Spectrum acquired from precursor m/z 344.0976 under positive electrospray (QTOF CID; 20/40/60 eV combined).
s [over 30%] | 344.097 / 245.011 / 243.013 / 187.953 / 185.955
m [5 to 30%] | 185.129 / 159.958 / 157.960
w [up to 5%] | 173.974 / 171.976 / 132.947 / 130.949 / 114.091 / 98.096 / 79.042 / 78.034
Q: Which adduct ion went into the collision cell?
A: [M+H]+
Q: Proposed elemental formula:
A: C14H22BrN3O2
Q: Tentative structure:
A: Cn1cc(Br)cc1C(=O)NCCCN1CCC(O)CC1
